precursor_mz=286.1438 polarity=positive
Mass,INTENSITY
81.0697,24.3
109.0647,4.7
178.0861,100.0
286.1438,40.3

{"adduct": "[M+H-H2O]+", "candidate_formulas": "C17H21NO4 (+0.1 ppm), C12H22ClN5O2 (+2.9 ppm), C14H22FNO5 (-3.7 ppm); 13 CHNOPSFCl formulas within 5 ppm", "formula": "C17H21NO4", "fragments": "178.0861 C10H12NO2+; 109.0647 C7H9O+; 81.0697 C6H9+", "smiles": "CC(O)(CNC(=O)C1CC=CCC1)c1ccc2c(c1)OCO2", "instrument": "Orbitrap ID-X", "collision_energy": "NCE 20"}
